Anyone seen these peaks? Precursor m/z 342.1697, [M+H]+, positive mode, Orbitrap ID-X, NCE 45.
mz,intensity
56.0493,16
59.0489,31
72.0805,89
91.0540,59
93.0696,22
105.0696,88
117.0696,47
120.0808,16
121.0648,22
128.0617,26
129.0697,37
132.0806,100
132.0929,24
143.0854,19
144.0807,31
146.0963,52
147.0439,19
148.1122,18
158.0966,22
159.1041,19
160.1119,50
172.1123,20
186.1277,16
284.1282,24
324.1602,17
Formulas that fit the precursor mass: C10H21F2N7O4 (+0.3 ppm), C20H23NO4 (-0.8 ppm), C15H32ClNOS2 (+3.0 ppm), C10H25Cl2N9 (+4.2 ppm), C17H24FNO5 (-4.2 ppm); 22 CHNOPSFCl formulas within 5 ppm. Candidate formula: C20H23NO4. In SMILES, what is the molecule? CC1CN(CCOc2cccc(C(=O)O)c2)CC(c2ccccc2)O1.
